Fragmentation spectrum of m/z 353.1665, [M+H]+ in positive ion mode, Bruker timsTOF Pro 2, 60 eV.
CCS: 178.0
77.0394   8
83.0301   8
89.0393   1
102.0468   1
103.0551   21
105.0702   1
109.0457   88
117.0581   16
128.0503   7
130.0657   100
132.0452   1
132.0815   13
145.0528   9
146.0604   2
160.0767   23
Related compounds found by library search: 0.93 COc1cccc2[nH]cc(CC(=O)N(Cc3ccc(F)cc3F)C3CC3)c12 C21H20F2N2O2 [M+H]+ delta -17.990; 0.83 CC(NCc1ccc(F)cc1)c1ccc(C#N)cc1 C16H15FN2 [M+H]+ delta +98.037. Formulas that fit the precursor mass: C15H29ClN2O3S (+1.4 ppm), C21H21FN2O2 (+1.5 ppm), C16H22ClFN6 (+3.9 ppm), C19H20F4N2 (+8.4 ppm); 59 CHNOPSFCl formulas within 10 ppm. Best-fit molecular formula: C21H21FN2O2. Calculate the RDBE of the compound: 12. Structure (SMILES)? COc1cccc2[nH]cc(CC(=O)N(Cc3ccccc3F)C3CC3)c12.
